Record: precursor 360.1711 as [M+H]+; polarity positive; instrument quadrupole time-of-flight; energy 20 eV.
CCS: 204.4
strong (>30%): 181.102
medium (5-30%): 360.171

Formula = C22H21N3O2
Groups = amide; benzene ring; pyrimidine
Smiles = Cc1cccc(-c2cccc(CNC(=O)c3cc(=O)[nH]c(C4CC4)n3)c2)c1
